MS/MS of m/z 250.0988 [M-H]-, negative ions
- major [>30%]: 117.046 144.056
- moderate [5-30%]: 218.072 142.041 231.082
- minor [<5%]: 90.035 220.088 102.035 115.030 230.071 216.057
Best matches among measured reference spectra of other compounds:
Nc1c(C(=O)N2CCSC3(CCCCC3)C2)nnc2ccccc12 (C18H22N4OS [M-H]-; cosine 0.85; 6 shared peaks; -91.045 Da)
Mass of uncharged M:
251.1059
Formulas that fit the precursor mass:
C15H13N3O (+0.9 ppm), C7H14F5N3O (+1.5 ppm), C8H10FN9 (+7.0 ppm), C9H15F2N3O3 (-8.2 ppm), C9H18ClN3O3 (+9.6 ppm); 11 CHNOPSFCl formulas within 10 ppm
Neutral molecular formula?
C15H13N3O
Neutral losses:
CH2O (formaldehyde) to 220.088
Total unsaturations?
11
Predicted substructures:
alcohol; aniline nitrogen; benzene ring; pyrimidine
Candidate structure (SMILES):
OCc1cccc(Nc2ncnc3ccccc23)c1
Instrument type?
Bruker timsTOF Pro 2
Collision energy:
60 eV
CCS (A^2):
159.2
